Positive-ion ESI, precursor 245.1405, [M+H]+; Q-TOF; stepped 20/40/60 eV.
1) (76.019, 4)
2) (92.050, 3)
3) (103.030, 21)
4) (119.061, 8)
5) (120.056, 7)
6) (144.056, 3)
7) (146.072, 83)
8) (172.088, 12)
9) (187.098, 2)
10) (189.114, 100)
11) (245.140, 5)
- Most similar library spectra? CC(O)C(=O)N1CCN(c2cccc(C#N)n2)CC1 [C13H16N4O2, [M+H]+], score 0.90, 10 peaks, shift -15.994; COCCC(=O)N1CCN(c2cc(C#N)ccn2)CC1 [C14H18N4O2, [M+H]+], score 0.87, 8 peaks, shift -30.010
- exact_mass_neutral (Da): 244.1324
- What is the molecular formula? C13H16N4O
- What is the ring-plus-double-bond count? 8
- 2D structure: CCC(=O)N1CCN(c2cccc(C#N)n2)CC1
